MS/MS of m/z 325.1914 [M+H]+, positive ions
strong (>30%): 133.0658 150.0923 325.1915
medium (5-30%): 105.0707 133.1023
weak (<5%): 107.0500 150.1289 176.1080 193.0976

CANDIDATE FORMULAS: C12H26ClFN6O (+0.2 ppm), C20H24N2O2 (+1.1 ppm), C17H25FN2O3 (-2.5 ppm), C19H29ClO2 (-4.6 ppm), C13H21FN8O (+5.8 ppm); 28 CHNOPSFCl formulas within 10 ppm
FORMULA: C20H24N2O2
PRECURSOR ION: C20H25N2O2+
FRAGMENTS: 150.1289 C10H16N+; 150.0923 C9H12NO+; 133.1023 C10H13+; 133.0658 C9H9O+; 105.0707 C8H9+
SMILES: Cc1ccccc1CC(C)NC(=O)NCC1COc2ccccc21
INSTRUMENT: Bruker timsTOF Pro 2
COLLISION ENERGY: 20 eV
CCS: 171.7
